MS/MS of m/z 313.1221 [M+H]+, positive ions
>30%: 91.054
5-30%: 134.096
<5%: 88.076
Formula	C14H20N2O4S
Fragments	91.054 C7H7+
Smiles	O1CCN(C(=O)C(C)NS(=O)(=O)Cc2ccccc2)CC1
Instrument	Bruker timsTOF Pro 2
Collision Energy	40 eV
Ccs	164.6
